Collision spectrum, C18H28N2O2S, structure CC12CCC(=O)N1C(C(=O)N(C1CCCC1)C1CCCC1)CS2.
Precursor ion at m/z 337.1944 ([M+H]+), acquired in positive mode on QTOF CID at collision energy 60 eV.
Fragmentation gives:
big peaks (above 30% of base peak): 94.0658
mid-size peaks (5-30%): 156.0489, 128.0536, 122.0612, 110.0608, 98.0608, 86.9903, 82.0654
Collision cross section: 179.9
